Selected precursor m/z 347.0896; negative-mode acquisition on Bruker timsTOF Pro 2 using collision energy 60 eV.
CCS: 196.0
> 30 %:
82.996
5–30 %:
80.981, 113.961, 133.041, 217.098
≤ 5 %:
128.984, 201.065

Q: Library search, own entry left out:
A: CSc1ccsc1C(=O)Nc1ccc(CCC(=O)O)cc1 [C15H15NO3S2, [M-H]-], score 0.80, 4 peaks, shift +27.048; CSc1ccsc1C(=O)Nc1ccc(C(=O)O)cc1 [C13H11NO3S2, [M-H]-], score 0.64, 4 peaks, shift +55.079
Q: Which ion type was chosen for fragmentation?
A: [M-H]-
Q: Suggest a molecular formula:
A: C17H20N2O2S2
Q: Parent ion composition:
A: C17H19N2O2S2-
Q: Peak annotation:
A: 217.098 C12H13N2O2-; 133.041 C7H5N2O-; 113.961 C4H2S2-; 82.996 C4H3S-; 80.981 C4HS-
Q: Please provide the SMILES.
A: CSc1ccsc1C(=O)Nc1cccc(NC(=O)C(C)(C)C)c1
